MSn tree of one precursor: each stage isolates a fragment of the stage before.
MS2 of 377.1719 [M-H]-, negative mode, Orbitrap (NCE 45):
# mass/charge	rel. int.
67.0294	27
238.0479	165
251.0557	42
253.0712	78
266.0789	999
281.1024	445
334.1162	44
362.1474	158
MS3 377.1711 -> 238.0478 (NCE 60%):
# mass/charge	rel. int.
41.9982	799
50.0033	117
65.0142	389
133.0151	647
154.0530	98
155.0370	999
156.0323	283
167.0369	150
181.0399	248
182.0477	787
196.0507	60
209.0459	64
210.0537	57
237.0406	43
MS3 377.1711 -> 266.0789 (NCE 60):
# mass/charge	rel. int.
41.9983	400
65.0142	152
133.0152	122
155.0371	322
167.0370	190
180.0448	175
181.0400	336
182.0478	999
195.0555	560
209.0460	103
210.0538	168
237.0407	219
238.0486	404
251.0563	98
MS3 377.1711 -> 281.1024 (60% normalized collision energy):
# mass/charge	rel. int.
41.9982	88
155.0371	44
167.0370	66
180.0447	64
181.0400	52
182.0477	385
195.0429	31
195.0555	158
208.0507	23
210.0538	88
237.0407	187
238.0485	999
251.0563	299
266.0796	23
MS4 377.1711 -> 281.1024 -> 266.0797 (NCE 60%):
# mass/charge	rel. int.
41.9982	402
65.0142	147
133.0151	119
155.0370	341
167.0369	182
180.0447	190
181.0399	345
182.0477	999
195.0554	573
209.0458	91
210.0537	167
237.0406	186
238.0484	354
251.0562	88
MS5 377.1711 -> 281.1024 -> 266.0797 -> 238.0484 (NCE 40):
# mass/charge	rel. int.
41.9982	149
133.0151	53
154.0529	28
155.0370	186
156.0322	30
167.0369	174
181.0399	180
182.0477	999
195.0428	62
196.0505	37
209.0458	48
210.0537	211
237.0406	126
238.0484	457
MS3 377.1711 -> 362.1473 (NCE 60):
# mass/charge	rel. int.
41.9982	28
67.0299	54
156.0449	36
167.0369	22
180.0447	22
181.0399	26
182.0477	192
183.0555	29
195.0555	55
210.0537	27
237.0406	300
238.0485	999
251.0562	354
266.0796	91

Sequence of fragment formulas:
C20H21N6O2- -(C6H11N2)-> C14H10N4O2-
C20H21N6O2- -(C5H8N2)-> C15H13N4O2- -(CH3)-> C14H10N4O2- -(C2H4)-> C12H6N4O2-
C20H21N6O2- -(CH3)-> C19H18N6O2-
FORMULA	C20H22N6O2
SMILES	n1[nH]c(-c2cc3c(OC)cccc3n2CC)cc1NC(=O)c1ccnn1CC
